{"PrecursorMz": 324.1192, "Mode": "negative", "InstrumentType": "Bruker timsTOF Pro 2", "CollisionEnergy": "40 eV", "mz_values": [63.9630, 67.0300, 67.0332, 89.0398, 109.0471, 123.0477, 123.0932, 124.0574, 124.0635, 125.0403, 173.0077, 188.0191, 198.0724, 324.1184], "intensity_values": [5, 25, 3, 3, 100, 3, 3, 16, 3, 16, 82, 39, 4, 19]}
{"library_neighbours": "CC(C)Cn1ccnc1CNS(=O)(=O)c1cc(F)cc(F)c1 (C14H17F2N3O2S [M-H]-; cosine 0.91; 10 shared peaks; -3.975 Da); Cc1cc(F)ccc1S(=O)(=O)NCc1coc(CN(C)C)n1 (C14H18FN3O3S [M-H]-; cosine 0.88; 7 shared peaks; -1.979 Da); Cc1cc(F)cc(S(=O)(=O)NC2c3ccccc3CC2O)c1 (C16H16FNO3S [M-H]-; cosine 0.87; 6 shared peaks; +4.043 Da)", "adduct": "[M-H]-", "formula": "C15H20FN3O2S", "groups": "sulfonamide, benzene ring, imidazole, aryl fluoride", "smiles": "Cc1cc(F)cc(S(=O)(=O)NCc2nccn2CC(C)C)c1", "name": "3-fluoro-5-methyl-N-{[1-(2-methylpropyl)-1H-imidazol-2-yl]methyl}benzene-1-sulfonamide"}
